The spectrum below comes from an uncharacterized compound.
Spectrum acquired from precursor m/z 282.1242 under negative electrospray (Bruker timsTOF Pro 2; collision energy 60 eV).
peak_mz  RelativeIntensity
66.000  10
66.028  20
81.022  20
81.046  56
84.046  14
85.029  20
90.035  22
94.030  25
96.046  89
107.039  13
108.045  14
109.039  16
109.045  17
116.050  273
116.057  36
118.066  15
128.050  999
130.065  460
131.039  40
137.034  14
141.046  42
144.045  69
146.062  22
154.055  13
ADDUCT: [M-H]-
FORMULA: C16H17N3O2
SMILES: Cc1noc(C)c1CNC(=O)Cc1c[nH]c2ccccc12
